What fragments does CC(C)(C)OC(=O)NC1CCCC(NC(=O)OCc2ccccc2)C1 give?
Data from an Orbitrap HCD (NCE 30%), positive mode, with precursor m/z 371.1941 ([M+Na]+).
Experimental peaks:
<MZ>371.193 324.156 315.131 271.141 202.109</MZ>
<int>7 20 100 18 43</int>
<label>"C19H28N2NaO4+" "" "C15H20N2NaO4+" "C14H20N2NaO2+" ""</label>
